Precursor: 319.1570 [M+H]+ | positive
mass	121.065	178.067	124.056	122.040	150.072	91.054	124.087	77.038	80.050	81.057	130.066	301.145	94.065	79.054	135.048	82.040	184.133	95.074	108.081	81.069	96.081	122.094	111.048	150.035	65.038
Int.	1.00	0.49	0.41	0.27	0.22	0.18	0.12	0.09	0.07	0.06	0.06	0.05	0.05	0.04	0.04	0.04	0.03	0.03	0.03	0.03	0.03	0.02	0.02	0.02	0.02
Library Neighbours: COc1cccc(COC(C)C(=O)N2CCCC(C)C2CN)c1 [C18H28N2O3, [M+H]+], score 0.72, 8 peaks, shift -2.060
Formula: C16H19FN4O2
Fragments: 301.145 C16H18FN4O+, 178.067 C10H9FNO+, 150.072 C9H9FN+, 124.087 C6H10N3+, 124.056 C7H7FN+, 122.040 C7H5FN+, 79.054 C6H7+, 77.038 C6H5+
Diagnostic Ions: 77.038 = phenyl
Rdbe: 9
Smiles: CC(O)CCc1cn(C2CCN(c3ccccc3F)C2=O)nn1
Instrument: Bruker timsTOF Pro 2
Collision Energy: 40 eV
Ccs: 177.6
